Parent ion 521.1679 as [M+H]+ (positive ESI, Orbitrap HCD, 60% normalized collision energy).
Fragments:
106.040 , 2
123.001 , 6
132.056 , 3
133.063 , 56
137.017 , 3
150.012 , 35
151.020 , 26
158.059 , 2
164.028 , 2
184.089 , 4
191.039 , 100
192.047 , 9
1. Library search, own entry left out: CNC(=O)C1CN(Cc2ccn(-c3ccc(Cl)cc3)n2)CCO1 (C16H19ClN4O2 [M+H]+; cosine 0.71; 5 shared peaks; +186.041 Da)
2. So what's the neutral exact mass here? 520.1603
3. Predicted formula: C27H28N4O3S2
4. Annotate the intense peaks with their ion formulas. 191.039 C8H7N4S+, 184.089 C13H12O+
5. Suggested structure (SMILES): S(c1nnc(COc2ccc(-c3ccc(S(C)(=O)=O)cc3)c(C)c2)n1-c1cccnc1)C1CCCC1
